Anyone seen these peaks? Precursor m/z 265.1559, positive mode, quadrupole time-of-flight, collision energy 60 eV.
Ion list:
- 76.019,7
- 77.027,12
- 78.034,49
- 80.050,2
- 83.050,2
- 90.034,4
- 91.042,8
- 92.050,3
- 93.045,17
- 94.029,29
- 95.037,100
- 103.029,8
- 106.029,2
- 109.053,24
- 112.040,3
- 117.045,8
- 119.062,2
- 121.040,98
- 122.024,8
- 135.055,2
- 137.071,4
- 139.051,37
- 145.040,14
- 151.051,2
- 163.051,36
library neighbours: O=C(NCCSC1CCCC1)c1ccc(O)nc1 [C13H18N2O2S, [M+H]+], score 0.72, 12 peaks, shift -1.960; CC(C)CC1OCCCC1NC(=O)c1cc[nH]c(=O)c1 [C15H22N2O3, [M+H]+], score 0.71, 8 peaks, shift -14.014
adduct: [M+H]+
formula: C14H20N2O3
smiles: O1CC(NC(=O)c2ccnc(OCC)c2)C(C)(C)C1
